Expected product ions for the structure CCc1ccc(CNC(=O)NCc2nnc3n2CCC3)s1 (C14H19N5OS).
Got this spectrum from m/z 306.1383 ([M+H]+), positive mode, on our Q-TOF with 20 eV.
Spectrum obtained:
110.071:2 122.072:12 125.043:78 139.099:100 165.078:41 182.105:66 194.105:5 306.139:26
